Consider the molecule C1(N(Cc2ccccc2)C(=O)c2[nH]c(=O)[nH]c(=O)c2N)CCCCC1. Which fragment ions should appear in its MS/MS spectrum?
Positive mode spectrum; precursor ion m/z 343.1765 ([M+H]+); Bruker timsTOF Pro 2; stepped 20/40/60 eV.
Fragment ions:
m/z;I;Ion
343.176;60;C18H23N4O3+
261.099;61;C12H13N4O3+
244.072;39;C12H10N3O3+
218.093;1000;C11H12N3O2+
140.046;175;
130.066;39;C9H8N+
91.055;933;C7H7+
